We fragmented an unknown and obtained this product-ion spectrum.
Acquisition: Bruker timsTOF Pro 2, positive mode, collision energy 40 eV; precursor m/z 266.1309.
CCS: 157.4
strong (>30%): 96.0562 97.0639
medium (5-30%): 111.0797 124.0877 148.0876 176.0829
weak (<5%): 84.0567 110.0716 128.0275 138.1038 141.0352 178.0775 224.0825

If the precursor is [M+H]+, then M = 266.1309 - 1.0073 = 265.1236 Da.
11 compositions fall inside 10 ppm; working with C13H16FN3O2 (+3.7 ppm; RDBE 7).
Which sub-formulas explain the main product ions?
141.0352 C7H6FO2+, loss of C6H11N3
96.0562 C4H6N3+, loss of C9H11FO2
Candidate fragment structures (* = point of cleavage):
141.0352 *COc1ccc(F)cc1O*
96.0562 *Cc1ncnn1C
Solution: 5-{[4-fluoro-2-(propan-2-yloxy)phenoxy]methyl}-1-methyl-1H-1,2,4-triazole (C13H16FN3O2), SMILES n1cnn(C)c1COc1ccc(F)cc1OC(C)C.
